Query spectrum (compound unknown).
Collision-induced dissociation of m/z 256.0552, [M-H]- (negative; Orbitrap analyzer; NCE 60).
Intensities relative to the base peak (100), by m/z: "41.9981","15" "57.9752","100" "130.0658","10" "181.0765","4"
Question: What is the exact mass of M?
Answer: 257.0623
Question: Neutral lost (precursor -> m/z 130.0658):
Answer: C4H2N2OS
Question: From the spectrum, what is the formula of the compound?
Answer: C13H11N3OS
Question: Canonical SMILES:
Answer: CC1=Nc2ccccc2C1=Cc1[nH]c(=S)[nH]c1O
Question: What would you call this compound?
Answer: PKG drug G1
